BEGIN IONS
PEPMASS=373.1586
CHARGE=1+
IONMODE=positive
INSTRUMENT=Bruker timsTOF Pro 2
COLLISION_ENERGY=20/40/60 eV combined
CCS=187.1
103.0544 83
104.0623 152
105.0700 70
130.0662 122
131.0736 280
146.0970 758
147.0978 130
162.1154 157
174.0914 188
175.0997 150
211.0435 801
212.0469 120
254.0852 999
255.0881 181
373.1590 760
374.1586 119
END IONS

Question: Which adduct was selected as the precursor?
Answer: [M+H]+
Question: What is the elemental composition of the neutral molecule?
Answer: C20H24N2O3S
Question: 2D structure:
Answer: O=S(C)(=O)c1cc(C(=O)N2CCN(C)c3ccccc3C2)ccc1CC
